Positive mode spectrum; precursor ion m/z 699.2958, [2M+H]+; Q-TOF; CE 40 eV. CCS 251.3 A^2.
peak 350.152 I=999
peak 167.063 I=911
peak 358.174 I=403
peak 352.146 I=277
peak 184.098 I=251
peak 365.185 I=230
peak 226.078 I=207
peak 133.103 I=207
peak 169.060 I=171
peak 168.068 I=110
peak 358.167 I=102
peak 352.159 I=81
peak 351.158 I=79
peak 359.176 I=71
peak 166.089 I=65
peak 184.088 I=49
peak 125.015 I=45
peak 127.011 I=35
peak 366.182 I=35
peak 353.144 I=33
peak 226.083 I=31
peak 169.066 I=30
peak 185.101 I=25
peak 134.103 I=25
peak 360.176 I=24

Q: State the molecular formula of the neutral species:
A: C19H24ClNO3
Q: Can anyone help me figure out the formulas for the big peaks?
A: 350.152 C19H25ClNO3+, 184.098 C9H14NO3+, 184.088 C10H15ClN+, 167.063 C10H12Cl+, 133.103 C10H13+
Q: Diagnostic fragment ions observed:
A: 125.015 = chlorobenzyl
Q: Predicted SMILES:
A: CC(C)C(NC(=O)C1CC2(CC(C(=O)O)C2)C1)c1ccc(Cl)cc1
Q: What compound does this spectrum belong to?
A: 6-{[1-(4-chlorophenyl)-2-methylpropyl]carbamoyl}spiro[3.3]heptane-2-carboxylic acid
